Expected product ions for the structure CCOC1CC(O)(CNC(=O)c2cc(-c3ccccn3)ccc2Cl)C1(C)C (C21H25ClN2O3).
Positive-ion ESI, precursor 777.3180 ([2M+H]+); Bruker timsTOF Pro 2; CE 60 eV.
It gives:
above 30% of base peak: 216.0216 [C12H7ClNO+]
5-30%: 110.0966 [C7H12N+], 111.0810 [C7H11O+], 233.0484 [C12H10ClN2O+], 325.1107 [C19H18ClN2O+]
below 5%: 139.1118 [C9H15O+], 188.0260 [C11H7ClN+], 262.0634 [C14H13ClNO2+]
CCS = 276.5
